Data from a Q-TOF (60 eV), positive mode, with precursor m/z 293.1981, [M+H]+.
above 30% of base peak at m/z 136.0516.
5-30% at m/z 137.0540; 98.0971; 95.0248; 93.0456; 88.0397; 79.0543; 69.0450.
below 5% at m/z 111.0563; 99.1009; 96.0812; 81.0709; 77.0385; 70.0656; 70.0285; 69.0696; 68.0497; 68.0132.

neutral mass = 292.1899
precursor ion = C15H25N4O2+
fragments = 136.0516 C6H6N3O+; 111.0563 C5H7N2O+; 98.0971 C6H12N+; 93.0456 C5H5N2+; 81.0709 C6H9+; 79.0543 C6H7+; 69.0450 C3H5N2+; 68.0132 C3H2NO+
formula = C15H24N4O2
rdbe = 6
groups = urea, pyrimidine
name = N-(2-methylpyrimidin-4-yl)-4-propoxyazepane-1-carboxamide
smiles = CCCOC1CCCN(C(=O)Nc2ccnc(C)n2)CC1
